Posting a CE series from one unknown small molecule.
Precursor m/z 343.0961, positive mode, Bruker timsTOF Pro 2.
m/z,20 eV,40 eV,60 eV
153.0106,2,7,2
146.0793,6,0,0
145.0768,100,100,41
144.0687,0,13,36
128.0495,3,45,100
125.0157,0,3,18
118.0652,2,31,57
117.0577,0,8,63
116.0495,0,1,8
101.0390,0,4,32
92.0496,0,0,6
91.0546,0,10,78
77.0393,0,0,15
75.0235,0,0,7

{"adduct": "[M+H]+", "fragments": "125.0157 C7H6Cl+; 118.0652 C8H8N+; 117.0577 C8H7N+; 101.0390 C8H5+; 91.0546 C7H7+; 77.0393 C6H5+", "formula": "C17H15ClN4O2", "smiles": "c1cc(-n2cc(CO)nn2)ccc1NC(=O)c1cccc(Cl)c1C", "name": "3-chloro-N-{4-[4-(hydroxymethyl)-1H-1,2,3-triazol-1-yl]phenyl}-2-methylbenzamide"}
